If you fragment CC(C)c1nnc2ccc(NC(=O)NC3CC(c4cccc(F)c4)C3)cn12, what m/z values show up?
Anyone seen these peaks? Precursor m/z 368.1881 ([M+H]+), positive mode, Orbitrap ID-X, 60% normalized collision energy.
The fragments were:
+++ (over 30%): 106.0396,134.0346,203.0928 [C10H11N4O+]. ++ (5 to 30%): 81.0444 [C4H5N2+],107.0237,108.0553. + (up to 5%): 79.0288 [C4H3N2+].
